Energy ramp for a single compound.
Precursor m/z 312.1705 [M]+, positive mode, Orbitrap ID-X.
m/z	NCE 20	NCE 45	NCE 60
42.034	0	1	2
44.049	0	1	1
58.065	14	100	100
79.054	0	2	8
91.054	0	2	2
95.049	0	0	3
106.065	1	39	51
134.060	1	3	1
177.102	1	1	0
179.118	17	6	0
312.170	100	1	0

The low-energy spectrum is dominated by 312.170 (C18H22N3O2+), the high-energy spectrum by 58.065 (C3H8N+).
1. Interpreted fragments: 179.118 C10H15N2O+, 106.065 C7H8N+, 58.065 C3H8N+
2. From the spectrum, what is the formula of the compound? C18H22N3O2+
3. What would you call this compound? Carcainium
4. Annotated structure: C[N+](C)(CC(=O)Nc1ccccc1)CC(=O)Nc1ccccc1
